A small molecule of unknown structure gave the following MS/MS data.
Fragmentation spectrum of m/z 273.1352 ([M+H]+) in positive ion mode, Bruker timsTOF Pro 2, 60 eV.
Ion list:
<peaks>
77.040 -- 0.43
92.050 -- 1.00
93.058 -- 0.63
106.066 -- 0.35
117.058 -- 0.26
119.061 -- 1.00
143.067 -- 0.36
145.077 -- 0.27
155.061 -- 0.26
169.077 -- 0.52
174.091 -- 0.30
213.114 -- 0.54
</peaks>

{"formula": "C14H16N4O2", "smiles": "C1CC(C(=O)OC)Cc2nnc(-c3cccc(C)n3)n21", "name": "methyl 3-(6-methylpyridin-2-yl)-5H,6H,7H,8H-[1,2,4]triazolo[4,3-a]pyridine-7-carboxylate"}
